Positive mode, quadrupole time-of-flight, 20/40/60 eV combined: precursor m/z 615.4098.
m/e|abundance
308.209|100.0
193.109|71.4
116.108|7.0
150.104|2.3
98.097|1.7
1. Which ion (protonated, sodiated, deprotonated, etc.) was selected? [2M+H]+
2. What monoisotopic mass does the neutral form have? 307.2008
3. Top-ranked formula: C15H25N5O2
4. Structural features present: alcohol, urea, piperidine
5. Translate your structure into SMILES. CC1(O)CCCN(C(=O)NCc2nnc3n2CCCCC3)C1
